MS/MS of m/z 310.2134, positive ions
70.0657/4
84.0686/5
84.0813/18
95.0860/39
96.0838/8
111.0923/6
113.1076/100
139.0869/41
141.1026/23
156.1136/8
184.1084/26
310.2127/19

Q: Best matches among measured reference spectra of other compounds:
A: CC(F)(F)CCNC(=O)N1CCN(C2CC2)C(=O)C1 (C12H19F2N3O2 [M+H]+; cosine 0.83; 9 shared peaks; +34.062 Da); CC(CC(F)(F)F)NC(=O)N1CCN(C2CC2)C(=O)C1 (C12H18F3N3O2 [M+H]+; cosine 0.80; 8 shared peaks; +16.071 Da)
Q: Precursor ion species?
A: [M+H]+
Q: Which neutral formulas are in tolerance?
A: C16H27N3O3 (+2.9 ppm), C9H24FN9O2 (+7.8 ppm), C13H31N3O3S (-8.1 ppm), C16H30ClF2N (+8.5 ppm); 14 CHNOPSFCl formulas within 10 ppm
Q: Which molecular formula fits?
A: C16H27N3O3
Q: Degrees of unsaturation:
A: 5
Q: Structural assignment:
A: N1(C2CC2)CCN(C(=O)NC2CCC(COC)CC2)CC1=O
Q: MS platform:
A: Bruker timsTOF Pro 2
Q: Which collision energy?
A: stepped 20/40/60 eV
